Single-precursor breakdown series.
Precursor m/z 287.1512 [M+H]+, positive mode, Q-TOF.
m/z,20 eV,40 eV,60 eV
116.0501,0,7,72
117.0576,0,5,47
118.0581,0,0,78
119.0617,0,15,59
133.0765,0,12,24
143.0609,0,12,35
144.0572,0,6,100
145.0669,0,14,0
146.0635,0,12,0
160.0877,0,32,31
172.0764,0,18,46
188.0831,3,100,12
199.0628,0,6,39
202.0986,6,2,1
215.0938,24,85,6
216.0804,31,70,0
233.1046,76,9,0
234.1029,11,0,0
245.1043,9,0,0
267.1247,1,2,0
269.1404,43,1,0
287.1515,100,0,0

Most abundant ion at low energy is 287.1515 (C15H19N4O2+); at high energy it is 144.0572 (C8H6N3+).
List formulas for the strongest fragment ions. 269.1404 C15H17N4O+; 233.1046 C11H13N4O2+; 215.0938 C11H11N4O+; 199.0628 C10H7N4O+; 188.0831 C10H10N3O+; 160.0877 C9H10N3+; 144.0572 C8H6N3+. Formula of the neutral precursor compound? C15H18N4O2. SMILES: Cn1[nH]c(=O)c2c(C(=O)NCC3CC3)cc(C3CC3)nc21. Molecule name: 6-cyclopropyl-N-(cyclopropylmethyl)-1-methyl-3-oxo-1H,2H,3H-pyrazolo[3,4-b]pyridine-4-carboxamide.
